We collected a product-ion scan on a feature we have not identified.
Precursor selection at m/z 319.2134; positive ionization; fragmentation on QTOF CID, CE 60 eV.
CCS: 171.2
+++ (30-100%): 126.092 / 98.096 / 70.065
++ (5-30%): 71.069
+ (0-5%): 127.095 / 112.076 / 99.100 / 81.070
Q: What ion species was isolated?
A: [M+H]+
Q: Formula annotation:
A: C17H26N4O2
Q: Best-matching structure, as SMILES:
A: c1nn(CC2CCCCN2C(=O)C2CCCN2C(C)=O)cc1C
